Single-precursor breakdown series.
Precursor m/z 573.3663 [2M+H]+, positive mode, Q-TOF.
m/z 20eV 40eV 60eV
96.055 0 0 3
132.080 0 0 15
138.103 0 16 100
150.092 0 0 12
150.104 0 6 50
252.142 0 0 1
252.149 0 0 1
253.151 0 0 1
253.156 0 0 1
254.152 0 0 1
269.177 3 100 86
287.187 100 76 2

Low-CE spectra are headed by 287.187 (C16H23N4O+); high-CE spectra are headed by 138.103 (C7H12N3+).
Q: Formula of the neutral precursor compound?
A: C16H22N4O
Q: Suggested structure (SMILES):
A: OCc1ccc(C)c(NCc2nnc3n2CCCCC3)c1
Q: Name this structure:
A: {4-methyl-3-[({5H,6H,7H,8H,9H-[1,2,4]triazolo[4,3-a]azepin-3-yl}methyl)amino]phenyl}methanol
